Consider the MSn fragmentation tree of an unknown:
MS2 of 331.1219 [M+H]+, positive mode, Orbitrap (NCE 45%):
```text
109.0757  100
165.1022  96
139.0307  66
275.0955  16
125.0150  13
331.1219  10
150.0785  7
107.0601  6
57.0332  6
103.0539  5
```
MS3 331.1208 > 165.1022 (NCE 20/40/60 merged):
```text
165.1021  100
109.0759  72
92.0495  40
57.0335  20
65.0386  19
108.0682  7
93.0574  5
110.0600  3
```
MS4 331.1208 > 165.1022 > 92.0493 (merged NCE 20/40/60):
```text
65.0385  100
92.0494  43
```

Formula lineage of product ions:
C18H20ClN2O2+ -(C9H7ClO)-> C9H13N2O+ -(C3H7NO)-> C6H6N+
formula: C18H19ClN2O2
smiles: CCC(=O)Nc1ccc(NC(=O)CCc2ccccc2Cl)cc1
